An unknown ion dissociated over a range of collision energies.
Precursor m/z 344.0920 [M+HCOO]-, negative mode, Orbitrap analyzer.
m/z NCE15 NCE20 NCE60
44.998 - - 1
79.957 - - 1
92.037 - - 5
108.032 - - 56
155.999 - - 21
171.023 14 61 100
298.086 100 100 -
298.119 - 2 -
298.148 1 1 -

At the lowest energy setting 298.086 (C12H16N3O4S-) is the base peak; at the highest, 171.023 (C6H7N2O2S-) is.
Fragment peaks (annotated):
298.086 C12H16N3O4S-, 171.023 C6H7N2O2S-, 155.999 C5H4N2O2S-, 108.032 C5H4N2O-
Which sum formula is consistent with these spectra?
C12H17N3O4S
Annotated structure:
CS(=O)(=O)c1ccc(NC(=O)NC2CCOCC2)cn1
